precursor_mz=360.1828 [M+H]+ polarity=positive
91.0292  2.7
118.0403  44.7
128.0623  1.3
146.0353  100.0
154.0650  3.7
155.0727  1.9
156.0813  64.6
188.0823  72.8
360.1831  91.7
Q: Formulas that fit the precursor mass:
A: C10H26FN7O4S (+1.2 ppm), C21H21N5O (+2.5 ppm), C20H26ClN3O (-2.6 ppm), C20H25NO5 (+6.3 ppm); 48 CHNOPSFCl formulas within 10 ppm
Q: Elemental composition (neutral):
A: C21H21N5O
Q: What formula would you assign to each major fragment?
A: 188.0823 C10H10N3O+; 156.0813 C11H10N+; 154.0650 C11H8N+; 146.0353 C7H4N3O+; 118.0403 C6H4N3+
Q: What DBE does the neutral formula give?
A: 14
Q: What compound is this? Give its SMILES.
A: c1(C(=O)NCCc2cccc3cccnc23)cnc2c(cnn2C(C)C)c1
Q: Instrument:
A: Bruker timsTOF Pro 2
Q: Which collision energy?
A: 20/40/60 eV combined
Q: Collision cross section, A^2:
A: 193.8
